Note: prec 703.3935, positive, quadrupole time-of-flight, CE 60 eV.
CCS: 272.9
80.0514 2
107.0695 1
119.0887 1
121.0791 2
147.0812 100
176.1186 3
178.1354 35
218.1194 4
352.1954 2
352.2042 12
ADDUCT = [2M+H]+
FORMULA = C21H25N3O2
FRAGMENTS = 218.1194 C13H16NO2+; 178.1354 C10H16N3+; 147.0812 C10H11O+
GROUPS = amide, methoxy, tertiary amine, benzene ring, pyridine, piperazine
NAME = 1-(5-methoxy-2,3-dihydro-1H-indene-1-carbonyl)-4-[(pyridin-4-yl)methyl]piperazine
SMILES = O(C)c1ccc2c(c1)CCC2C(=O)N1CCN(Cc2ccncc2)CC1
